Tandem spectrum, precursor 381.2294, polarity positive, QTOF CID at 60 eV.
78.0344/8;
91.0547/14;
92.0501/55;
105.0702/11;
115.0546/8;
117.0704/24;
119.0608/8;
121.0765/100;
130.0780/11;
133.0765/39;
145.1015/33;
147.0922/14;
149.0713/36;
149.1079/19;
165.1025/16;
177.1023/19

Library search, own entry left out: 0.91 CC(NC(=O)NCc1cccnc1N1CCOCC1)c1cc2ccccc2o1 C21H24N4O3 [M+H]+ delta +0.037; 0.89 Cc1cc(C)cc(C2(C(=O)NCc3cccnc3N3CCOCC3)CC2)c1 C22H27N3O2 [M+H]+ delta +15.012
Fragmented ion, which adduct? [M+H]+
Proposed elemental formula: C22H28N4O2
Assigned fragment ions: 149.0713 C8H9N2O+, 145.1015 C11H13+, 133.0765 C8H9N2+, 121.0765 C7H9N2+, 92.0501 C6H6N+
Substructures: urea, benzene ring, pyridine, morpholine
Which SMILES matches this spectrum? CC1(C)CC(NC(=O)NCc2cccnc2N2CCOCC2)c2ccccc21
